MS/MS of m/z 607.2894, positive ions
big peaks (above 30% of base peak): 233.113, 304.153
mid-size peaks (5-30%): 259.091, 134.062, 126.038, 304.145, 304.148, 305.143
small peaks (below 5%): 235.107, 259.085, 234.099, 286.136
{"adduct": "[2M+H]+", "formula": "C16H21N3OS", "fragments": "304.148 C16H22N3OS+, 259.091 C14H15N2OS+, 134.062 C8H8NO+, 126.038 C6H8NS+", "smiles": "CCNC(=O)c1ccc(NCc2csc(CC)n2)c(C)c1", "instrument": "Bruker timsTOF Pro 2", "collision_energy": "40 eV"}
